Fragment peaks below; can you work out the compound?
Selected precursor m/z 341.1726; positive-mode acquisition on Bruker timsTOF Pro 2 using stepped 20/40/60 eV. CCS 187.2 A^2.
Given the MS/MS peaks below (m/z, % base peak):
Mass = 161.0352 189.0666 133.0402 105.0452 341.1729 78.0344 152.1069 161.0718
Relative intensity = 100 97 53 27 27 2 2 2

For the [M+H]+ case the neutral comes to 341.1726 - 1.0073 = 340.1653 Da.
Taking C17H20N6O2 from the 49 candidates at 10 ppm (+1.6 ppm error, RDBE 11).
Which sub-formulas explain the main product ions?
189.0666 C10H9N2O2+, loss of C7H12N4
161.0352 C8H5N2O2+, loss of C9H16N4
133.0402 C7H5N2O+, loss of C10H16N4O
105.0452 C6H5N2+, loss of C11H16N4O2
Fragment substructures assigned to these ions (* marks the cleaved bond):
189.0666 *C(=O)c1ccc2[nH]c(OCC)nc2c1
161.0352 *Oc1nc2cc(C(*)=O)ccc2[nH]1
133.0402 *Oc1nc2cc(*)ccc2[nH]1
Formula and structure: C17H20N6O2; c1c(C(=O)NCc2ccnc(N(C)C)n2)ccc2[nH]c(OCC)nc12
